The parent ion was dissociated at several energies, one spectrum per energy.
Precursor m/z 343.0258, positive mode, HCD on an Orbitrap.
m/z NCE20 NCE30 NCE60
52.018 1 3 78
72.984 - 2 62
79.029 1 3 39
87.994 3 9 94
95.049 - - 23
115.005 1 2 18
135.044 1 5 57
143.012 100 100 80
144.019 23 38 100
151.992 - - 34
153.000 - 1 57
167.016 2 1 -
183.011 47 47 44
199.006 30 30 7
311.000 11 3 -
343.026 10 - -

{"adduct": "[M+H]+", "formula": "C12H11ClN4O4S", "smiles": "COC(=O)c1ccccc1S(=O)(=O)NNc1ccc(Cl)nn1"}
